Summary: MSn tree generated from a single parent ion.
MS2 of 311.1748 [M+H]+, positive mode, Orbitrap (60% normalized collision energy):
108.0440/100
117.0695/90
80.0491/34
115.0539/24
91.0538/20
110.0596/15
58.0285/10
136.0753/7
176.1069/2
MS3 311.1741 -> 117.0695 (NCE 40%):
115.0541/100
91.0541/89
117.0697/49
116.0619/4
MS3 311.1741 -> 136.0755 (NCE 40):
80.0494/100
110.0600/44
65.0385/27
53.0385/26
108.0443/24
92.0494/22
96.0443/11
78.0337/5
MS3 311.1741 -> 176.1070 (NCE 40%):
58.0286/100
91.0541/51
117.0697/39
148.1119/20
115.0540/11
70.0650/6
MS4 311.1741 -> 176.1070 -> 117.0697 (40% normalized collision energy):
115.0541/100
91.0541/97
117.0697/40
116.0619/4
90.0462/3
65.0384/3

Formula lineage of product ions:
C19H23N2O2+ -(C10H14N2O2)-> C9H9+
C19H23N2O2+ -(C11H13NO)-> C8H10NO+
C19H23N2O2+ -(C8H9NO)-> C11H14NO+ -(C2H5NO)-> C9H9+
formula: C19H22N2O2
smiles: CCOc1ncccc1CN(C)C(=O)C1(c2ccccc2)CC1
name: N-[(2-ETHOXYPYRIDIN-3-YL)METHYL]-N-METHYL-1-PHENYLCYCLOPROPANE-1-CARBOXAMIDE
